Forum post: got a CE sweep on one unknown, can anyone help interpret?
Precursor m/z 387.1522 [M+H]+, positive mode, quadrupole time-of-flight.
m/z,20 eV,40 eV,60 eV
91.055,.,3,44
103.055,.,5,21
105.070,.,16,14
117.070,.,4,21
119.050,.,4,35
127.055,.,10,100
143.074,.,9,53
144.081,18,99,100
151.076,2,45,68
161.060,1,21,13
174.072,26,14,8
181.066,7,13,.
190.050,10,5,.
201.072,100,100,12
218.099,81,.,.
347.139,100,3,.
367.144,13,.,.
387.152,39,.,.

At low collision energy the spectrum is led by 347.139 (C21H19N2O3+); at high energy, 144.081 (C10H10N+) takes over.
Question: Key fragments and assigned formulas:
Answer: 367.144 C21H20FN2O3+, 347.139 C21H19N2O3+, 218.099 C10H14F2NO2+, 201.072 C10H11F2O2+, 181.066 C10H10FO2+, 161.060 C10H9O2+, 151.076 C9H11O2+, 144.081 C10H10N+
Question: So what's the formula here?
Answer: C21H20F2N2O3
Question: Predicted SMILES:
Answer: COc1cc(CCNC(=O)Nc2cccc3ccccc23)ccc1OC(F)F
